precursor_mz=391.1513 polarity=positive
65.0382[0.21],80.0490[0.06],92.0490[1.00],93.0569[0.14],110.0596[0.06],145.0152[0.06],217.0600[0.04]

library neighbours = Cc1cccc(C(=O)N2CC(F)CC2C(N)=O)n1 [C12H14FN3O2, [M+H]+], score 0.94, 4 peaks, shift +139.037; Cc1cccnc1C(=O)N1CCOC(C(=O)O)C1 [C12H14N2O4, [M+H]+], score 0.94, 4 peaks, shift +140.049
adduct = [M+H]+
formula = C20H18N6O3
precursor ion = C20H19N6O3+
fragments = 217.0600 C11H9N2O3+, 93.0569 C6H7N+, 92.0490 C6H6N+, 80.0490 C5H6N+
smiles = CCn1c(=O)[nH]c2cc(C(=O)Nc3cnn(Cc4cccnc4)c3)ccc2c1=O
instrument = Orbitrap ID-X
collision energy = 60% (normalized)
